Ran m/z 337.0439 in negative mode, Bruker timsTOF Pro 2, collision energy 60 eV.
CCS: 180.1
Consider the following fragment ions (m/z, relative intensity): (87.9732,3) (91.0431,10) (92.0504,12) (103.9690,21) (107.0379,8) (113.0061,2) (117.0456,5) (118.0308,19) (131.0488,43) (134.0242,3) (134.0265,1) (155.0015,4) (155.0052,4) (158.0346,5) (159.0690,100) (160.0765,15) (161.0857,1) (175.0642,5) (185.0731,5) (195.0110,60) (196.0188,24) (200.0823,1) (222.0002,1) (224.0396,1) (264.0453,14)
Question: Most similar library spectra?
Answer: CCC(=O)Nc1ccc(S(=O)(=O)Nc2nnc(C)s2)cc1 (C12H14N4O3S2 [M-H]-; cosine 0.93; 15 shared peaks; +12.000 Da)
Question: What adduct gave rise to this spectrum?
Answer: [M-H]-
Question: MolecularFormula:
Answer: C13H14N4O3S2
Question: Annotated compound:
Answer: N-{4-[(5-methyl-1,3,4-thiadiazol-2-yl)sulfamoyl]phenyl}cyclopropanecarboxamide
Question: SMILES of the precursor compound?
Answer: Cc1nnc(NS(=O)(=O)c2ccc(NC(=O)C3CC3)cc2)s1
